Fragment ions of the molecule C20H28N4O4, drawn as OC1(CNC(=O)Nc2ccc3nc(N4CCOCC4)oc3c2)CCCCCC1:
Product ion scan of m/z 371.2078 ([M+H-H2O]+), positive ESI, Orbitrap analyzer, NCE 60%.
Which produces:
  peak_mz     Abund annotation
-----------------------------
 246.0891        46
 218.0940        17
 202.0620        34 C10H8N3O2+
 175.0512        11
 109.1015        32    C8H13+
  81.0700        14     C6H9+
  67.0544       100     C5H7+
  55.0544        11     C4H7+
